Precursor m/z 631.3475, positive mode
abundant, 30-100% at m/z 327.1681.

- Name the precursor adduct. [2M+Na]+
- Empirical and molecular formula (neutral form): C17H24N2O3
- Formula, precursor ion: C34H48N4NaO6+
- Fragment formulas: 327.1681 C17H24N2NaO3+
- Instrument: Bruker timsTOF Pro 2
- CE: 40 eV
- Collision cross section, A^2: 245.5
